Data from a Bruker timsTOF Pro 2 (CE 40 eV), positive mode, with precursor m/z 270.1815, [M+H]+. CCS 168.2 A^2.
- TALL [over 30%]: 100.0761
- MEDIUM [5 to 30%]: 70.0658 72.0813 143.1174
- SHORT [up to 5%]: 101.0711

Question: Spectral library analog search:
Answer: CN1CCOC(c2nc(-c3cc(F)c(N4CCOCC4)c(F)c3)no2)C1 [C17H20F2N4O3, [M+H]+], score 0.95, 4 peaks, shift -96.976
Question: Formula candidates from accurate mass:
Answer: C13H23N3O3 (+1.0 ppm), C11H25F2N3S (+1.9 ppm), C8H24ClN7O (+4.2 ppm), C7H24N7O2P (+4.9 ppm); 8 CHNOPSFCl formulas within 10 ppm
Question: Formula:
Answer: C13H23N3O3
Question: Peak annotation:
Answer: 143.1174 C7H15N2O+; 100.0761 C5H10NO+; 72.0813 C4H10N+; 70.0658 C4H8N+
Question: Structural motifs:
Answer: amide, lactam, tertiary amine, piperazine, morpholine
Question: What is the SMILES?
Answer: CC(C)N1CCN(C(=O)C2CN(C)CCO2)CC1=O
